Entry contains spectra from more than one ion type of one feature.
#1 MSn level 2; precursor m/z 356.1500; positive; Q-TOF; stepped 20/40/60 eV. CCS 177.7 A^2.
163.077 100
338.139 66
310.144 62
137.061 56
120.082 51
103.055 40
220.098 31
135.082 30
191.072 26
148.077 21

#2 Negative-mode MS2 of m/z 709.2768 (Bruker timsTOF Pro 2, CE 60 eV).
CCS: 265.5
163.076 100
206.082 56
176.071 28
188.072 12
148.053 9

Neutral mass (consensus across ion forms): 355.1427 from 356.1500 as [M+H]+, 355.1420 from 709.2768 as [2M-H]-
1. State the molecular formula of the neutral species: C20H21NO5
2. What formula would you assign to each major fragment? from the [M+H]+ precursor, 338.139 C20H20NO4+, 310.144 C19H20NO3+, 163.077 C10H11O2+, 137.061 C8H9O2+, 120.082 C8H10N+
3. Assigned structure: O=C(NCC(C(=O)O)c1ccccc1)C1COc2cc(OC)ccc2C1
